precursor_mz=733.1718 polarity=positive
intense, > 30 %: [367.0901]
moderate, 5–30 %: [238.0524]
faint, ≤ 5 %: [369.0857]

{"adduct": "[2M+H]+", "neutral_mass": "366.0820", "formula": "C15H18N4O3S2", "instrument": "Bruker timsTOF Pro 2", "collision_energy": "20 eV", "ccs": "261.9"}
